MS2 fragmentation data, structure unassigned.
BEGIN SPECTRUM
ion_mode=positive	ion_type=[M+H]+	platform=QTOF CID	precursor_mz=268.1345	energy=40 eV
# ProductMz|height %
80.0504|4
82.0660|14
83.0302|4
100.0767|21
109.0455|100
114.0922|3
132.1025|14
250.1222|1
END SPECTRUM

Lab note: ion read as [M+H]+, so M = 268.1345 - 1.0073 = 267.1272 Da.
Tolerance 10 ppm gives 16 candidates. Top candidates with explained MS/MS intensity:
C14H18FNO3 +0.6 ppm, 99%
C8H19FN5O2P +4.4 ppm, 38%
C7H15F2N7O2 +6.3 ppm, 38%
C12H15F2N5 -8.7 ppm, 78%
For C14H18FNO3, m/z 100.0767 corresponds to C5H10NO+; C12H15F2N5 offers no such fragment.
Fragment-based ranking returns C14H18FNO3; error = +0.6 ppm, RDBE = 6.
Consistent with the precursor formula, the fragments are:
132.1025 C6H14NO2+, loss of C8H5FO
109.0455 C7H6F+, loss of C7H13NO3; fluorobenzyl
100.0767 C5H10NO+, loss of C9H9FO2
82.0660 C5H8N+, loss of C9H11FO3
Product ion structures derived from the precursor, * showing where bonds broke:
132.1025 *N1CC(OC)CC1CO
109.0455 *Cc1ccccc1F
Identified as 2-(2-fluorophenyl)-1-[(2S,4R)-2-(hydroxymethyl)-4-methoxypyrrolidin-1-yl]ethan-1-one (C14H18FNO3); SMILES: COC1CC(CO)N(C(=O)Cc2ccccc2F)C1
